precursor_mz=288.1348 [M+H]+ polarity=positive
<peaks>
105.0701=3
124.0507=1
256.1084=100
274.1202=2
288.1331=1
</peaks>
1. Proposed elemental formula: C15H17N3O3
2. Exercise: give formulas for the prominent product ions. 256.1084 C14H14N3O2+
3. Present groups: ester; amide; methoxy; benzene ring; pyrazole
4. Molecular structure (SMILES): Cc1ccccc1CC(=O)Nc1cc(C(=O)OC)nn1C
5. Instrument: Bruker timsTOF Pro 2
6. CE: 20 eV
7. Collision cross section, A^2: 249.0
